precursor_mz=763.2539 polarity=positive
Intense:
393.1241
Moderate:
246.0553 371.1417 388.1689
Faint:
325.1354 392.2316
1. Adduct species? [2M+Na]+
2. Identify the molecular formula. C20H19FN2O4
3. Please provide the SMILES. O=C(O)C(Cc1ccccc1)NC(=O)c1cc(N2CCCC2=O)ccc1F
4. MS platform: Bruker timsTOF Pro 2
5. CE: stepped 20/40/60 eV
6. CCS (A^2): 271.4
